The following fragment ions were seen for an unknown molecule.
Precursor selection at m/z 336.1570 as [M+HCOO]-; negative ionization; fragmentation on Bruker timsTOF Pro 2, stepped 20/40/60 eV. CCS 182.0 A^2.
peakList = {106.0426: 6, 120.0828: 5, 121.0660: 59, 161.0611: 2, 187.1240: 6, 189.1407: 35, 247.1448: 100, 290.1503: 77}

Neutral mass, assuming [M+HCOO]-: 336.1570 - 44.9982 = 291.1588 Da.
Mass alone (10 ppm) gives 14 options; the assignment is C15H21N3O3, error +1.7 ppm, RDBE 7.
Fragment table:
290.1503 C15H20N3O3-, loss of formic acid from the adduct (CH2O2)
247.1448 C14H19N2O2-, loss of C2H3NO3
189.1407 C12H17N2-, loss of C4H5NO5
187.1240 C12H15N2-, loss of C4H7NO5
121.0660 C8H9O-, loss of C8H13N3O4
The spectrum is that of 3-[2-(4-ethylphenoxy)acetamido]pyrrolidine-1-carboxamide, C15H21N3O3, SMILES CCc1ccc(OCC(=O)NC2CCN(C(N)=O)C2)cc1.
